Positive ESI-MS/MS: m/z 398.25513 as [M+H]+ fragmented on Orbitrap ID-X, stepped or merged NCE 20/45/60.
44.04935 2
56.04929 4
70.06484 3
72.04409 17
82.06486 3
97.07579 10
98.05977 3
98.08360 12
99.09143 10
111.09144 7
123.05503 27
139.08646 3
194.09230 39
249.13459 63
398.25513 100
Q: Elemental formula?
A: C22H31N5O2
Q: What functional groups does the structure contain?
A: amide; tertiary amine; benzene ring; piperazine; pyrazole
Q: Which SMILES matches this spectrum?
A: O=C(Cn1nc(C(=O)N2CCN(C)CC2)cc1C)N(CCCC)c1ccccc1
